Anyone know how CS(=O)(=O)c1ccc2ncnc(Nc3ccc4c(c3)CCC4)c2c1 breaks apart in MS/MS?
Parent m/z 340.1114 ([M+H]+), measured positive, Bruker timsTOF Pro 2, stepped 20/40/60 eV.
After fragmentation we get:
115.055 5 C9H7+
233.106 4
260.119 83 C17H14N3+
340.113 100 C18H18N3O2S+
Collision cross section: 188.0
